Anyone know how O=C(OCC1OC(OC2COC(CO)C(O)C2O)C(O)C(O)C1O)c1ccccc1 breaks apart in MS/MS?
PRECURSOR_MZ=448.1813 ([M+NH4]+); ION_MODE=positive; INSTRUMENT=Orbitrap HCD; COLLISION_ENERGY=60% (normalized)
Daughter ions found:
strong (>30%): 105.0332
medium (5-30%): 95.0489
